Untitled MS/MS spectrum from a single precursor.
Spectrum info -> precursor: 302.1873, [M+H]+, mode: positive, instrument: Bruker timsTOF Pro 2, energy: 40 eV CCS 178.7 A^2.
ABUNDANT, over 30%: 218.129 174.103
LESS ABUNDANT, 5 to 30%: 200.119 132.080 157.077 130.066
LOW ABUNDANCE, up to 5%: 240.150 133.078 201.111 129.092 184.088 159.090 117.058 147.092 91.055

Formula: C17H23N3O2. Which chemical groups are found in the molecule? amide; alcohol; benzene ring; pyrazole. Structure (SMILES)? Cc1ccccc1-c1cc(NC(=O)CC(C)C)n(CCO)n1.
